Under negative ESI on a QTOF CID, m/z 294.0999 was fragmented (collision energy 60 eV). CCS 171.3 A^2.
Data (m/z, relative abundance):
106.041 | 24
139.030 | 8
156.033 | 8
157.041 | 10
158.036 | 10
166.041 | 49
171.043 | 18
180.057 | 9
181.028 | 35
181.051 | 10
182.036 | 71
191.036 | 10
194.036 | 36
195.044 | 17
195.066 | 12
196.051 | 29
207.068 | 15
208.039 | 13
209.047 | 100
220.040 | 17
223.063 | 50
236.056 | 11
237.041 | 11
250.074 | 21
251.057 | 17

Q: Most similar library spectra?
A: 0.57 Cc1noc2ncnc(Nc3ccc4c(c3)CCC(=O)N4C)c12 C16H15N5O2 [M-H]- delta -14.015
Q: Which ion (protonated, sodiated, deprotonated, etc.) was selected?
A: [M-H]-
Q: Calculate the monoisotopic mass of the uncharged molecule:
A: 295.1069
Q: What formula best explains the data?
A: C15H13N5O2
Q: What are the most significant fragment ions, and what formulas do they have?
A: 251.057 C13H7N4O2-, 250.074 C13H8N5O-, 223.063 C12H7N4O-, 209.047 C11H5N4O-, 207.068 C12H7N4-, 195.066 C11H7N4-, 194.036 C11H4N3O-, 106.041 C5H4N3-
Q: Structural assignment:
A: Cc1noc2ncnc(Nc3ccc4c(c3)CC(=O)N4C)c12
